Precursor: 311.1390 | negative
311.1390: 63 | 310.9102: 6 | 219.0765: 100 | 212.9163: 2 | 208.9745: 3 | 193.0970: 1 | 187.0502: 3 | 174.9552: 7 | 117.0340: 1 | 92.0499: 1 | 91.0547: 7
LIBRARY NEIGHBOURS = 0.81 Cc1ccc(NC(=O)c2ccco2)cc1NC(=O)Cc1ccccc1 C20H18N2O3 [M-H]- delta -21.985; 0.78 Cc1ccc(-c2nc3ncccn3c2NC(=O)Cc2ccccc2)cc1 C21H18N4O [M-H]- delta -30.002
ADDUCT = [M-H]-
FORMULA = C18H20N2O3
NEUTRAL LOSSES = C7H8 (toluene) to 219.0765
SMILES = COCCNC(=O)c1cccc(NC(=O)Cc2ccccc2)c1
INSTRUMENT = Orbitrap ID-X
COLLISION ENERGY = NCE 20
